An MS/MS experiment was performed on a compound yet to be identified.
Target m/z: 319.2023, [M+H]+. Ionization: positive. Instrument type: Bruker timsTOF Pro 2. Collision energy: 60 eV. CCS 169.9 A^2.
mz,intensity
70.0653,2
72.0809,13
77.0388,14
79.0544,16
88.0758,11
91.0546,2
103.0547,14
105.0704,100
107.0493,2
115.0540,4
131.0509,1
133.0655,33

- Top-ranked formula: C18H26N2O3
- Best-matching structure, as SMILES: CC(C)(CNC(=O)C1COc2ccccc2C1)N1CCOCC1
